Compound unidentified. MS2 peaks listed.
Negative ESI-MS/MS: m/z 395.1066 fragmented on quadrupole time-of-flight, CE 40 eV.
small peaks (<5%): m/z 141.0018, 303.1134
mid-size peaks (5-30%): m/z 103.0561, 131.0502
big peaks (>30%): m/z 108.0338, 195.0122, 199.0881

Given [M-H]-, one obtains M = 395.1066 + 1.0073 = 396.1139 Da.
formula_candidates=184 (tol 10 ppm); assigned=C21H20N2O4S; error=-1.3 ppm; rdbe=13
What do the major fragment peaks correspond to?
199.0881 C12H11N2O-, loss of C9H8O3S
195.0122 C9H7O3S-, loss of C12H12N2O
108.0338 C5H4N2O-, loss of C16H15O3S
Likely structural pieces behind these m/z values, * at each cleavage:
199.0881 *Nc1ccc(Oc2ccc(C)cc2)nc1
195.0122 *C(=O)c1ccccc1S(=O)(=O)CC
108.0338 *Nc1ccc(O*)nc1
Formula C21H20N2O4S - structure c1(Oc2ccc(NC(=O)c3ccccc3S(=O)(=O)CC)cn2)ccc(C)cc1.
